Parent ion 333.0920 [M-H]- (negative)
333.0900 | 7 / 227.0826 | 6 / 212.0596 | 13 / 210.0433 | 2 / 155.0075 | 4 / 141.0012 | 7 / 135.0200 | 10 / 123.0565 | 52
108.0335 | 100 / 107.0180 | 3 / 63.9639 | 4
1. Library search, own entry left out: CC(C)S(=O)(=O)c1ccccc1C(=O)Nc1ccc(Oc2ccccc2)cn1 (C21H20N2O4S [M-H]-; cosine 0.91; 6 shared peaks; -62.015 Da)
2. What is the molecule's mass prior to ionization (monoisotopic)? 334.0987
3. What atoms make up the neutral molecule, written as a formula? C16H18N2O4S
4. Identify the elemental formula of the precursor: C16H17N2O4S-
5. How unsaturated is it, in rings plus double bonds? 9
6. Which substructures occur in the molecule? amide, sulfone, methoxy, benzene ring, pyridine
7. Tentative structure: COc1ccc(NC(=O)c2ccccc2S(=O)(=O)C(C)C)cn1
8. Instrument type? Bruker timsTOF Pro 2
9. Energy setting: stepped 20/40/60 eV
10. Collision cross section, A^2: 178.1
